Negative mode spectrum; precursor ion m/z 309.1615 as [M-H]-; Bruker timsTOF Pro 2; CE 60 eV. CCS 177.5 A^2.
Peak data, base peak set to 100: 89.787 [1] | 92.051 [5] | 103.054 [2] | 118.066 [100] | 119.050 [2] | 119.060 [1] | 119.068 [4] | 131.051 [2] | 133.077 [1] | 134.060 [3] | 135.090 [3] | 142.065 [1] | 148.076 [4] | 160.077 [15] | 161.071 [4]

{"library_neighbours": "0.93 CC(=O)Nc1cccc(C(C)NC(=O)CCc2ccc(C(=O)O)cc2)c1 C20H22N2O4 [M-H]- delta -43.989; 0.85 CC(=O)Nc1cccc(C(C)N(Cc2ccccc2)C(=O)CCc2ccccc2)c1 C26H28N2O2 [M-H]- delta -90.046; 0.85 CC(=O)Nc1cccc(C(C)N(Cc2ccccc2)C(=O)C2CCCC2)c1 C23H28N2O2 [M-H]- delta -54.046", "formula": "C19H22N2O2", "smiles": "CC(=O)Nc1cccc(C(C)NC(=O)CCc2ccccc2)c1"}
